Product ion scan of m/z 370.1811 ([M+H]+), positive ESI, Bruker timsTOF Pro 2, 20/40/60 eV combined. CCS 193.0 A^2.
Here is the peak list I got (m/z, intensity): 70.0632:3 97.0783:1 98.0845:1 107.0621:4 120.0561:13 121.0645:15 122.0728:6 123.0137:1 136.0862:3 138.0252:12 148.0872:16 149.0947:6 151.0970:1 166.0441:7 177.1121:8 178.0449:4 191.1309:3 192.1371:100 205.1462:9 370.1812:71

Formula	C18H23N7S
Smiles	CN1CCN(c2ccc(NCc3nc(-c4cnn(C)c4)cs3)nc2)CC1
Name	N-{[4-(1-methyl-1H-pyrazol-4-yl)-1,3-thiazol-2-yl]methyl}-5-(4-methylpiperazin-1-yl)pyridin-2-amine
